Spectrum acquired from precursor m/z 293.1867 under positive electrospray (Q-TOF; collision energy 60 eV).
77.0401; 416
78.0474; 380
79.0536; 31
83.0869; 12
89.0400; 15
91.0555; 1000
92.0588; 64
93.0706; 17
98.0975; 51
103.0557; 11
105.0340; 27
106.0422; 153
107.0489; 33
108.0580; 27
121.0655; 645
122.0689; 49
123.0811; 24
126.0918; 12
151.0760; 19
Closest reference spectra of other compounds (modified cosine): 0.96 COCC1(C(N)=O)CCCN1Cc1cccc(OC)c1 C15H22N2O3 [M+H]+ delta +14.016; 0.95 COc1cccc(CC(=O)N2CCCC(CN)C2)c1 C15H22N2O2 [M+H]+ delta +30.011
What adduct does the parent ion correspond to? [M+H]+
Neutral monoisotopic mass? 292.1787
Possible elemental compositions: C16H24N2O3 (+2.5 ppm), C14H26F2N2S (+3.2 ppm), C11H25ClN6O (+5.4 ppm), C16H27ClF2 (+8.5 ppm); 14 CHNOPSFCl formulas within 10 ppm
Proposed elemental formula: C16H24N2O3
Main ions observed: 121.0655 C8H9O+; 106.0422 C7H6O+; 98.0975 C6H12N+; 91.0555 C7H7+; 78.0474 C6H6+; 77.0401 C6H5+
Please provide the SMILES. COc1ccc(OC)c(CNC(=O)N2CCCCCC2)c1
